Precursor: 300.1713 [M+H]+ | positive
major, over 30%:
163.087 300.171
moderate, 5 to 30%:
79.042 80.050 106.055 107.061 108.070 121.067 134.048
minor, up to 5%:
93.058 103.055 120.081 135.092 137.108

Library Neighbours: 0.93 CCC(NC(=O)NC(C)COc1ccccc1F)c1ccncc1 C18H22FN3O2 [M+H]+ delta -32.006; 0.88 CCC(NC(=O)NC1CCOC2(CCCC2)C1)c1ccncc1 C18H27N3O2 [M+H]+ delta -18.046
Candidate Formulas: C9H23ClFN7O (+1.2 ppm), C14H22FN3O3 (-1.7 ppm), C17H21N3O2 (+2.2 ppm); 22 CHNOPSFCl formulas within 10 ppm
Formula: C17H21N3O2
Precursor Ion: C17H22N3O2+
Fragments: 163.087 C9H11N2O+; 135.092 C8H11N2+; 134.048 C7H6N2O+; 120.081 C8H10N+; 108.070 C6H8N2+; 107.061 C6H7N2+; 80.050 C5H6N+; 79.042 C5H5N+
Groups: phenol; urea; benzene ring; pyridine
Smiles: CCC(NC(=O)NCCc1ccc(O)cc1)c1ccncc1
Name: 3-[2-(4-hydroxyphenyl)ethyl]-1-[1-(pyridin-4-yl)propyl]urea
Instrument: Bruker timsTOF Pro 2
Collision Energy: stepped 20/40/60 eV
Ccs: 167.2
